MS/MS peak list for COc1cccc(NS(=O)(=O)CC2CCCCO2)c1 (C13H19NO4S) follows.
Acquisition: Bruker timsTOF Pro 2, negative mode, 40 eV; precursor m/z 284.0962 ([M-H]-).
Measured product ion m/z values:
[(284.096,5) C13H18NO4S-;(185.015,6) C7H7NO3S-;(146.061,2);(121.053,100) C7H7NO-;(107.038,15) C6H5NO-;(106.030,2) C6H4NO-;(90.035,4) C6H4N-;(89.027,5) C6H3N-]
CCS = 167.1
